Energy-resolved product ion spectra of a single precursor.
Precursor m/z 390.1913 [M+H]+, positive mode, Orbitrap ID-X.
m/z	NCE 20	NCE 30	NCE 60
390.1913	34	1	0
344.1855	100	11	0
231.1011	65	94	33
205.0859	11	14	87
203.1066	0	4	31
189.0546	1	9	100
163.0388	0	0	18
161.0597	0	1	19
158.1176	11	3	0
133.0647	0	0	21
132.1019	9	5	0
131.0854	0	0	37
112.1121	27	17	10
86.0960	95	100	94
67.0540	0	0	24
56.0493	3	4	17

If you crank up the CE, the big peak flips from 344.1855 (C20H26NO4+) to 189.0546 (C11H9O3+).
1. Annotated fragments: 344.1855 C20H26NO4+; 231.1011 C14H15O3+; 205.0859 C12H13O3+; 203.1066 C13H15O2+; 189.0546 C11H9O3+; 163.0388 C9H7O3+; 161.0597 C10H9O2+; 158.1176 C8H16NO2+
2. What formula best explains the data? C21H27NO6
3. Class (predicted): Carboxylic acids and derivatives
4. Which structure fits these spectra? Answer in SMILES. CCCc1cc(=O)oc2cc(OC(C)C(=O)NC(CC(C)C)C(=O)O)ccc12
